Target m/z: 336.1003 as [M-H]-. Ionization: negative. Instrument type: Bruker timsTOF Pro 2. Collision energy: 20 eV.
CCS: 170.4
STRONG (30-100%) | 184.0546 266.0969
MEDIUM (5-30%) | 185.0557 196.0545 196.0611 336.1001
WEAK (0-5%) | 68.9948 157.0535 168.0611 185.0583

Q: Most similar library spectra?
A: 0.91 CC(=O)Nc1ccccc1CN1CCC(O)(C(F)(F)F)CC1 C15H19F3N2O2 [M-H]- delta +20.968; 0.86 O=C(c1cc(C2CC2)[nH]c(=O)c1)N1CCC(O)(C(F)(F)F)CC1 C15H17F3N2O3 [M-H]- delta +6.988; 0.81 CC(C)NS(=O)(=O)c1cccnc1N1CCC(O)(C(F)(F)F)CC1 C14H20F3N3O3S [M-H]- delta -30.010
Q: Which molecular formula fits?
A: C13H18F3N3O2S
Q: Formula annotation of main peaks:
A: 266.0969 C12H16N3O2S-; 196.0545 C8H10N3OS-; 184.0546 C7H10N3OS-
Q: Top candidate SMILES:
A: CCC(NC(=O)N1CCC(O)(C(F)(F)F)CC1)c1nccs1
